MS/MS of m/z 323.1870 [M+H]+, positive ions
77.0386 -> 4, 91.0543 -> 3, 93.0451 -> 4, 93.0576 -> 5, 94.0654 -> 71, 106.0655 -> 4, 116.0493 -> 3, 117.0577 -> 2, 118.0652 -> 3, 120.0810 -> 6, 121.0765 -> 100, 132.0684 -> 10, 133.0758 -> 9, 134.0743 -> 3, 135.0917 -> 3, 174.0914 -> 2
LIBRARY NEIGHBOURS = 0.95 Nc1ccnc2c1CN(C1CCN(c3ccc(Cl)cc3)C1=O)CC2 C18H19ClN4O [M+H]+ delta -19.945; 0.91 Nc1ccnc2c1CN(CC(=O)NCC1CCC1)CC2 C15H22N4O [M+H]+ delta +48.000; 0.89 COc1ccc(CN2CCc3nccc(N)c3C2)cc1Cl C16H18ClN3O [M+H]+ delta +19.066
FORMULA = C19H22N4O
FRAGMENTS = 132.0684 C8H8N2+, 121.0765 C7H9N2+, 94.0654 C6H8N+
SMILES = Cc1ccc(N2CCC(N3CCc4nccc(N)c4C3)C2=O)cc1
INSTRUMENT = Bruker timsTOF Pro 2
COLLISION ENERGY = 60 eV
CCS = 182.2
